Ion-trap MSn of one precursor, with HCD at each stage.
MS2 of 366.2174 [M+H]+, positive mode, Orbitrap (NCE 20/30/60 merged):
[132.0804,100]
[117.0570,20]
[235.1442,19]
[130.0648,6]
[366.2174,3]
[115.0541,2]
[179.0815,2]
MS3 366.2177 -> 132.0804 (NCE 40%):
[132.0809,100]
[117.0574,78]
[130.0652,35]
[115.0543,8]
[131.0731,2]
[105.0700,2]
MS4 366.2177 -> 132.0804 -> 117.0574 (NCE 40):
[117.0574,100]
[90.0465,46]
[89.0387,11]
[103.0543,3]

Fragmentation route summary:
C22H28N3O2+ -(C13H18N2O2)-> C9H10N+ -(CH3)-> C8H7N+
{"formula": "C22H27N3O2", "smiles": "CC(C)CN(C(=O)c1cc(C2CC2)[nH]c(=O)c1)C1CCCc2cccnc21"}
